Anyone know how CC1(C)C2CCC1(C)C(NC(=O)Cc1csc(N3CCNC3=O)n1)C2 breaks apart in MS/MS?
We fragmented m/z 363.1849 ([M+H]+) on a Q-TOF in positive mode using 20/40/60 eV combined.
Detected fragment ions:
79.0549 6 / 81.0706 40 / 95.0862 13 / 137.1331 14 / 138.0667 4 /
154.0438 4 / 182.0388 46 / 184.0538 2 / 210.0338 8 / 227.0602 37 /
363.1864 100
Ion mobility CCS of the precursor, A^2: 196.3
